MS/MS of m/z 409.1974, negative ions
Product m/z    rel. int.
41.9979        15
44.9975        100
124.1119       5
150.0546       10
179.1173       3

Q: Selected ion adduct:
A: [M+HCOO]-
Q: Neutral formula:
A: C19H28N2O5
Q: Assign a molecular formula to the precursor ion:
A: C20H29N2O7-
Q: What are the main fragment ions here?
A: 44.9975 CHO2-, 41.9979 CNO-
Q: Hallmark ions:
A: 41.9979 = cyanate
Q: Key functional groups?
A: ester, amide, methoxy, benzene ring
Q: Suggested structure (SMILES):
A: C(CNC(=O)c1ccc(OC)cc1)CC(=O)NC(CC(C)C)C(=O)OC
Q: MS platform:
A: Orbitrap ID-X
Q: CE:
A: NCE 60%
